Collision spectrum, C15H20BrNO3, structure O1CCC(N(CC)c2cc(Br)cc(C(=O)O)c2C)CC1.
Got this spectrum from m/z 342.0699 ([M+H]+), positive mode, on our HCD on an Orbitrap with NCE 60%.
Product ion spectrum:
mz: [41.0386, 43.0179, 55.0542, 57.0698, 65.0385, 67.0541, 85.0647, 120.0808, 133.0886, 151.0628, 164.0706, 228.9733]
rel: [14, 47, 33, 46, 9, 100, 14, 9, 10, 16, 42, 9]
annotation: ["C3H5+", "C2H3O+", "C4H7+", "C4H9+", "C5H5+", "C5H7+", "C5H9O+", null, "C9H11N+", null, null, "C8H8BrNO2+"]
